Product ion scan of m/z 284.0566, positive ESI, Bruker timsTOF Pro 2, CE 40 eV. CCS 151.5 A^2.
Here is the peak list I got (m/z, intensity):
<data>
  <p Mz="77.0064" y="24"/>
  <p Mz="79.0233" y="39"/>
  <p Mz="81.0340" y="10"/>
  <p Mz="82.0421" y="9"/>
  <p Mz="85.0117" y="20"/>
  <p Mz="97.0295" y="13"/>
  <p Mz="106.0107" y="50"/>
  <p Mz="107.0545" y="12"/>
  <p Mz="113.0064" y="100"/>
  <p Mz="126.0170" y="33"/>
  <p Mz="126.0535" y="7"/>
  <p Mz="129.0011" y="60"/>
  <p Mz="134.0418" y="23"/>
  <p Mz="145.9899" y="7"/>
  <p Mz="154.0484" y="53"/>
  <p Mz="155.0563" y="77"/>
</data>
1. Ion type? [M+H]+
2. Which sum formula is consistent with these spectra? C10H12F3NO3S
3. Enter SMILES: Cc1occc1S(=O)C(C)C(=O)NCC(F)(F)F
